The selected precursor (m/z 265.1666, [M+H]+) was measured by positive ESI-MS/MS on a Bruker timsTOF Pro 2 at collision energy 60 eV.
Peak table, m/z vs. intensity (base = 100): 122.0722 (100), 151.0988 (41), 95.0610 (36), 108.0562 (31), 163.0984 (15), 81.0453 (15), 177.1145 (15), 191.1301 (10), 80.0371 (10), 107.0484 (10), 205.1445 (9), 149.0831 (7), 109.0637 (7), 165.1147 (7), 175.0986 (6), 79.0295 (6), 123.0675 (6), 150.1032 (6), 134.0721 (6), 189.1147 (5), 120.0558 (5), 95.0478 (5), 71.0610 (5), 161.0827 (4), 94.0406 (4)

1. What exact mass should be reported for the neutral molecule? 264.1586
2. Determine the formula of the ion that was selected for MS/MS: C13H21N4O2+
3. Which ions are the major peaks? 163.0984 C8H11N4+; 151.0988 C7H11N4+; 122.0722 C6H8N3+; 108.0562 C5H6N3+; 81.0453 C4H5N2+
4. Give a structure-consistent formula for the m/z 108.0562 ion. C5H6N3+
5. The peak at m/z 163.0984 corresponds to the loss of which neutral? C5H10O2
6. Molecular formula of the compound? C13H20N4O2
7. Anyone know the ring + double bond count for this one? 6
8. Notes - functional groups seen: carboxylic acid, aniline nitrogen, piperidine, pyrimidine
9. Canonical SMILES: CN(C)c1nccc(N2CCCC(CC(=O)O)C2)n1
